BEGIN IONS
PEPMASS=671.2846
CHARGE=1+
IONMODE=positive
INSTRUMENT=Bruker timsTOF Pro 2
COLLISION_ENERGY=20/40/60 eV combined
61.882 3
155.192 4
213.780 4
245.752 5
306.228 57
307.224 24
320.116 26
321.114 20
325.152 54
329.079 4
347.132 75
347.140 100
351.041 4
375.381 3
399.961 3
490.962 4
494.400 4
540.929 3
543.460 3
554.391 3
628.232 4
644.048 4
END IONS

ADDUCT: [2M+Na]+
FORMULA: C19H20N2O3
PRECURSOR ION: C38H40N4NaO6+
